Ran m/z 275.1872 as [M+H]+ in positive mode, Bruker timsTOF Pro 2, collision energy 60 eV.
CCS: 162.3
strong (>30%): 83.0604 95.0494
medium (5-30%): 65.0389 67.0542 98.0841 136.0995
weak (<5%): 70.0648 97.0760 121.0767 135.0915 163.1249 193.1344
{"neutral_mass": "274.1794", "formula": "C15H22N4O", "smiles": "CN1CCN(C(=O)C2=CCCC2)CC1c1nccn1C", "name": "4-(cyclopent-1-ene-1-carbonyl)-1-methyl-2-(1-methyl-1H-imidazol-2-yl)piperazine"}
